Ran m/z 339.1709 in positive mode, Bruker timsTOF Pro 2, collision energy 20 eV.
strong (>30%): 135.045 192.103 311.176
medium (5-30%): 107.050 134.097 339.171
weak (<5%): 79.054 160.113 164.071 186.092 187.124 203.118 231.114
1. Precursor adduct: [M+H]+
2. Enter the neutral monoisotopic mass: 338.1630
3. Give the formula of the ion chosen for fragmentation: C20H23N2O3+
4. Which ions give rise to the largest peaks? 311.176 C19H23N2O2+, 192.103 C11H14NO2+, 135.045 C8H7O2+, 134.097 C9H12N+, 107.050 C7H7O+
5. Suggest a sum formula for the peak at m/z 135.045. C8H7O2+
6. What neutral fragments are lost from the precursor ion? CO (carbon monoxide) to 311.176
7. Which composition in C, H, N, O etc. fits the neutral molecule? C20H22N2O3
8. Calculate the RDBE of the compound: 11
9. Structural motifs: amide; lactam; benzene ring; furan
10. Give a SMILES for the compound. O=C1NCCCN(C(=O)c2ccoc2C2CC2)C1Cc1ccccc1
